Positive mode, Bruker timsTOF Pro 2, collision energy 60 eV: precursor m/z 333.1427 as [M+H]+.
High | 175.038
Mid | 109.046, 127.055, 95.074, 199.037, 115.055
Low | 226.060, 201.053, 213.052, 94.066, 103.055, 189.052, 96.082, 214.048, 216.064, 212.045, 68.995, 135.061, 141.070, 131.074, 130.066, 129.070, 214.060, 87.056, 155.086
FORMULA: C15H19F3N2O3
SMILES: NC(=O)CN1CCC(O)(Cc2ccc(OC(F)(F)F)cc2)CC1
